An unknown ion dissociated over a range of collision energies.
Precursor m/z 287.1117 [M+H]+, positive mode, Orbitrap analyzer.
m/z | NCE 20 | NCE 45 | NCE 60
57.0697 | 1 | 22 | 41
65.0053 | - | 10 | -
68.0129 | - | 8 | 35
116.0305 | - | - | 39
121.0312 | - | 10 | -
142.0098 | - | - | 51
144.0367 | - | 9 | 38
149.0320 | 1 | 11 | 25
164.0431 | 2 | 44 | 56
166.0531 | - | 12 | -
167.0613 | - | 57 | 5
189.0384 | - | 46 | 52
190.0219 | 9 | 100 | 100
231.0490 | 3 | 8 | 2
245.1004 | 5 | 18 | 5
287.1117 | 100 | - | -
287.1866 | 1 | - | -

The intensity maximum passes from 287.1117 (C12H14F3N4O+) at low energy to 190.0219 (C6H3F3N3O+) at high energy.
Question: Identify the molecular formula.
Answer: C12H13F3N4O
Question: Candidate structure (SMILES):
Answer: FC(F)(F)c1ccc(N2N=C(C(C)CC)CC2=O)nn1
